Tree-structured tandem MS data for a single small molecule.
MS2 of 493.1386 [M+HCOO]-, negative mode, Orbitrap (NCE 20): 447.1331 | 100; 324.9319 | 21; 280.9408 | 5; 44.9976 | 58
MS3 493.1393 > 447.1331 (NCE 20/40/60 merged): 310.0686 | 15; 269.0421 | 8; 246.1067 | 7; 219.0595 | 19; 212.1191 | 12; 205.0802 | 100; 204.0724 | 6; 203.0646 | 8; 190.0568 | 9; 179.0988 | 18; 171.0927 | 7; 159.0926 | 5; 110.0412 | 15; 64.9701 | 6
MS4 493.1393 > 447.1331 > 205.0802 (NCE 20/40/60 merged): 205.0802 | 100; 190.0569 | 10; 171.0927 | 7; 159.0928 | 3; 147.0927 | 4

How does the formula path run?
C22H26FN4O4S2- -(CH2O2)-> C21H24FN4O2S2- -(C10H11FN2O2S)-> C11H13N2S-
1. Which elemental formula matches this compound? C21H25FN4O2S2
2. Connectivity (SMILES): Cc1[nH]nc(-c2c(C)sc(C)c2S(=O)(=O)N2CCN(c3ccccc3F)CC2)c1C
3. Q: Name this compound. 1-{[4-(3,4-DIMETHYL-1H-PYRAZOL-5-YL)-2,5-DIMETHYLTHIOPHEN-3-YL]SULFONYL}-4-(2-FLUOROPHENYL)PIPERAZINE
